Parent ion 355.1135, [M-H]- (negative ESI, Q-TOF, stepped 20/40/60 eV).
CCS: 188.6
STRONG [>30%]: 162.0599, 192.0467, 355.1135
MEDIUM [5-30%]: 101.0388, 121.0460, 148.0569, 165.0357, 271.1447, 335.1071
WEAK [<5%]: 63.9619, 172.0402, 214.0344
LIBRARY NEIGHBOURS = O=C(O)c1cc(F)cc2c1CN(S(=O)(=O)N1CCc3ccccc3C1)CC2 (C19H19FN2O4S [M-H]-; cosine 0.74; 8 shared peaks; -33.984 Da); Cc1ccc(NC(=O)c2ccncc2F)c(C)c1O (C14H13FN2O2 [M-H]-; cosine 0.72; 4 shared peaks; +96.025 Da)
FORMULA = C16H21FN2O4S
FRAGMENTS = 335.1071 C16H19N2O4S-; 192.0467 C10H7FNO2-; 165.0357 C9H6FO2-; 162.0599 C6H12NO2S-; 148.0569 C9H7FN-; 121.0460 C8H6F-; 101.0388 C8H5-; 63.9619 O2S-
SMILES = CC1CCCN(S(=O)(=O)N2CCc3c(F)ccc(C(=O)O)c3C2)C1
